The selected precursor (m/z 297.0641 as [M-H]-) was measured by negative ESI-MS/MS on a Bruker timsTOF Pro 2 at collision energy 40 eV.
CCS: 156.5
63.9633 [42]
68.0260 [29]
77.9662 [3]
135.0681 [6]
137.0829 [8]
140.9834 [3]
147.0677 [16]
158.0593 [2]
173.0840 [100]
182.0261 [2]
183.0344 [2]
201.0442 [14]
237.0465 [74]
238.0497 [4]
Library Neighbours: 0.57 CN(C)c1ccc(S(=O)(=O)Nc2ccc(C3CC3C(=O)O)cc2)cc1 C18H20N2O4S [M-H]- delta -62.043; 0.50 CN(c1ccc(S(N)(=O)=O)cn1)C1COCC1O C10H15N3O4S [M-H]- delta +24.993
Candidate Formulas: C11H11FN4O5 (+0.1 ppm), C9H13F3N4O2S (+0.8 ppm), C10H18O8S (-2.9 ppm), C13H18Cl2F2O (+3.7 ppm), C14H10N4O4 (+3.9 ppm); 52 CHNOPSFCl formulas within 10 ppm
Formula: C9H13F3N4O2S
Fragments: 237.0465 C9H9N4O2S-, 201.0442 C6H9N4O2S-, 137.0829 C6H9N4-, 68.0260 C2H2N3-, 63.9633 O2S-
Smiles: CC(C(F)(F)F)S(=O)(=O)NC1CCCn2ncnc21
Name: 1,1,1-trifluoro-N-{5H,6H,7H,8H-[1,2,4]triazolo[1,5-a]pyridin-8-yl}propane-2-sulfonamide
